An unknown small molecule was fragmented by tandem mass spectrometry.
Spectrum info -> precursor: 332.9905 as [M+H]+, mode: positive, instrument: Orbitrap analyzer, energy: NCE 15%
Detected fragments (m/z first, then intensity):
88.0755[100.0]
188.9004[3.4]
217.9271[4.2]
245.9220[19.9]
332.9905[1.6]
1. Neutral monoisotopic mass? 331.9830
2. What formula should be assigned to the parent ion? C11H14BrN2O3S+
3. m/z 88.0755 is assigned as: C4H10NO+
4. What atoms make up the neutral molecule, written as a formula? C11H13BrN2O3S
5. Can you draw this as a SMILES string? c1(C(=O)NCC(=O)N2CCOCC2)csc(Br)c1
